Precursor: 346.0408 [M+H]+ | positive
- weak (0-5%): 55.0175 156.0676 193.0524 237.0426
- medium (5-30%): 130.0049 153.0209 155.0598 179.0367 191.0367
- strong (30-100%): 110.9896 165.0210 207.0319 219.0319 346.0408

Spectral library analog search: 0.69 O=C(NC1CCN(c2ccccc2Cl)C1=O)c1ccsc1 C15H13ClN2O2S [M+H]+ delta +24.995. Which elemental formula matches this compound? C16H12ClN3O2S. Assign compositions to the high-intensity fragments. 219.0319 C11H8ClN2O+, 207.0319 C10H8ClN2O+, 191.0367 C10H8ClN2+, 165.0210 C8H6ClN2+, 110.9896 C5H3OS+. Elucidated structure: O=C(c1ccsc1)N1CCc2nc3ccc(Cl)cn3c(=O)c2C1. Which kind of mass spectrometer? Orbitrap ID-X. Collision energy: NCE 20/30/60 merged.
